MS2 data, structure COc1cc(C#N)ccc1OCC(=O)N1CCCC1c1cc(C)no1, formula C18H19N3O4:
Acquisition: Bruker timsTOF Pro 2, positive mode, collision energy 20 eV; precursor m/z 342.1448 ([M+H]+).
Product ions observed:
>30% at m/z 342.1454 [C18H20N3O4+],136.0762 [C8H10NO+].
5-30% at m/z 125.0838 [C7H11NO+],165.1026 [C9H13N2O+],153.0785 [C8H11NO2+],153.1025 [C8H13N2O+],70.0652 [C4H8N+],162.0554 [C9H8NO2+].
<5% at m/z 124.0758 [C7H10NO+],194.1046 [C10H14N2O2+],207.0771 [C10H11N2O3+],179.0803 [C9H11N2O2+],97.0524 [C5H7NO+].
Collision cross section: 184.5
